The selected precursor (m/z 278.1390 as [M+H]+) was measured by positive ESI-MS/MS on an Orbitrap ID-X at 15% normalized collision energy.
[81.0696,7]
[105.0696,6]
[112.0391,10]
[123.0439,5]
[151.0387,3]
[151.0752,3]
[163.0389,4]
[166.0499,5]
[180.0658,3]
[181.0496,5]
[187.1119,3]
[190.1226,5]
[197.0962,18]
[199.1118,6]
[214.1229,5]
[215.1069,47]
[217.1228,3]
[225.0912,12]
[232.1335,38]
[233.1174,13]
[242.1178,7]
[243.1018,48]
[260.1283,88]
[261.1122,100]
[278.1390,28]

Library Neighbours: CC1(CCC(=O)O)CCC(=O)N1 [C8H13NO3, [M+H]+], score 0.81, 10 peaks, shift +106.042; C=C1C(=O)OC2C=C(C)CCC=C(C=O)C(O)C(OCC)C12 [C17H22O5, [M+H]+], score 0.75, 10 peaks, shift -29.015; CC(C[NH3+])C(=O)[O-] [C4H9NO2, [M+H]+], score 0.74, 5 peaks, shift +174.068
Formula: C15H19NO4
Class: Terpene lactones
Name: Pinthunamide
Smiles: CC(=CC(=O)CC12C(=O)OC3(C)CCC1CC32)C(N)=O
